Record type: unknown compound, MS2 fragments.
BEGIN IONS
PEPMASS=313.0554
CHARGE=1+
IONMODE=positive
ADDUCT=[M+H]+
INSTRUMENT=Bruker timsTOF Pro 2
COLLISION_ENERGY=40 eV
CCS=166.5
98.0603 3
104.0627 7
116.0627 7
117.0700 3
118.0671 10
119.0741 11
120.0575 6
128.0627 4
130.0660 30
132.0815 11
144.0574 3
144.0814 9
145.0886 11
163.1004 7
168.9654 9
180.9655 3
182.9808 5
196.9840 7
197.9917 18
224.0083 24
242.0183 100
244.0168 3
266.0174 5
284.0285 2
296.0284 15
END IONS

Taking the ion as [M+H]+, the neutral mass is 313.0554 - 1.0073 = 312.0481 Da.
Elemental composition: C13H17BrN2O2, +2.5 ppm, RDBE 6.
Explained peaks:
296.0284 C13H15BrNO2+, loss of ammonia (H3N)
242.0183 C10H13BrNO+, loss of C3H5NO
224.0083 C10H11BrN+, loss of C3H7NO2
197.9917 C8H9BrN+, loss of C5H9NO2
130.0660 C9H8N+, loss of C4H10BrNO2
Fragmentation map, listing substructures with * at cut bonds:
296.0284 *CCC(=O)N1CCOC(c2ccccc2Br)C1
242.0183 *N1CCOC(c2ccccc2Br)C1
Everything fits C(CN)C(=O)N1CCOC(c2ccccc2Br)C1, a C13H17BrN2O2 molecule.
